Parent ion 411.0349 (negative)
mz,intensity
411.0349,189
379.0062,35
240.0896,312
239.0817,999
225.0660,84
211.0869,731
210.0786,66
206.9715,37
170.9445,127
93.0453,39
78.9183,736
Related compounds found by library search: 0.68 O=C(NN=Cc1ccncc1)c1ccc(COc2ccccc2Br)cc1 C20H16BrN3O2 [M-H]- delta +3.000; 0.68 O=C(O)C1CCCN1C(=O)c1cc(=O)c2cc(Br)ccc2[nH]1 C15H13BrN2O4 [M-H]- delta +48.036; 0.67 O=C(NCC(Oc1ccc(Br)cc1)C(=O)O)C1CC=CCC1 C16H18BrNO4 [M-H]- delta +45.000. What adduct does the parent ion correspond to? [M-H]-. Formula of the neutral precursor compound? C20H17BrN2O3. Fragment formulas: 240.0896 C14H12N2O2-, 239.0817 C14H11N2O2-, 211.0869 C13H11N2O-, 170.9445 C6H4BrO-, 78.9183 Br-. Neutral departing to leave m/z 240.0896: C6H4BrO. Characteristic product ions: 78.9183 = bromide. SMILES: COc1ccc(C(=O)Nc2cccnc2)cc1COc1ccccc1Br. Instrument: Orbitrap ID-X. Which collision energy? NCE 30%.
